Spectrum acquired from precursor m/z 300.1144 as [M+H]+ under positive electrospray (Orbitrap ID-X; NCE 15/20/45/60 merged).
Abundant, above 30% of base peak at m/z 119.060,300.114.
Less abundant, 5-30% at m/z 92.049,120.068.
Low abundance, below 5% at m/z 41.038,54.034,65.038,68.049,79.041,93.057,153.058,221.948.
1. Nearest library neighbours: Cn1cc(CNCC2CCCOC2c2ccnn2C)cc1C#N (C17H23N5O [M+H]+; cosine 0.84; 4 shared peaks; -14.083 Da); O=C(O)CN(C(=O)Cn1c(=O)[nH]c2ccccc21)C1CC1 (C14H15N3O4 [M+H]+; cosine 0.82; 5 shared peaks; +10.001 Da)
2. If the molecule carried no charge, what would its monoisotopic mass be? 299.1070
3. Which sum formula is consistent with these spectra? C16H14FN3O2
4. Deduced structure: O=C(c1ccnc(C2CC2)n1)N1CCOc2cccc(F)c21
